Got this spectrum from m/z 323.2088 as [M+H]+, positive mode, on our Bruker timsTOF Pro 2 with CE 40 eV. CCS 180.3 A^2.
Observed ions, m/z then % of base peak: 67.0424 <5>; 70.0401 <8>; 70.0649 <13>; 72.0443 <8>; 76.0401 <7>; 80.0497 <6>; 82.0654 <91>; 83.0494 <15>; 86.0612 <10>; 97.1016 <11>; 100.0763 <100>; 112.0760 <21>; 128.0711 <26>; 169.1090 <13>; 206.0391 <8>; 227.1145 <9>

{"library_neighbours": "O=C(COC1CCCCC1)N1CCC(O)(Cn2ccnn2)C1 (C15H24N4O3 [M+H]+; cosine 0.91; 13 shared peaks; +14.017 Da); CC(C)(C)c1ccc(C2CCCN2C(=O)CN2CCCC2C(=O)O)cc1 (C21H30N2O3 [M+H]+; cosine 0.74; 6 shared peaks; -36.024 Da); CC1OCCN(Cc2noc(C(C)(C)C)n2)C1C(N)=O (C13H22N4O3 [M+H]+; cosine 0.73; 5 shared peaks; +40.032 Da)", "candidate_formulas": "C16H26N4O3 (+3.2 ppm), C16H26F4N2 (-5.2 ppm), C9H23FN10O2 (+8.0 ppm), C16H29ClF2N2 (+8.7 ppm); 17 CHNOPSFCl formulas within 10 ppm", "formula": "C16H26N4O3", "diagnostic_ions": "70.0649 = pyrrolinium (proline/pyrrolidine immonium)", "smiles": "CC1CCC(OCC(=O)N2CCC(O)(Cn3ccnn3)C2)CC1", "name": "1-{3-hydroxy-3-[(1H-1,2,3-triazol-1-yl)methyl]pyrrolidin-1-yl}-2-[(4-methylcyclohexyl)oxy]ethan-1-one"}
